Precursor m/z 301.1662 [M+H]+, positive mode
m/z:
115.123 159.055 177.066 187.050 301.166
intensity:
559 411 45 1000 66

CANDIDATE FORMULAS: C16H20N4O2 (+1.0 ppm), C9H20N10S (-1.3 ppm), C13H24ClF3N2 (+3.0 ppm); 12 CHNOPSFCl formulas within 5 ppm
FORMULA: C16H20N4O2
SMILES: CCN1CCN(C(=O)Cn2cnc3ccccc3c2=O)CC1
INSTRUMENT: Orbitrap ID-X
COLLISION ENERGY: 30% (normalized)
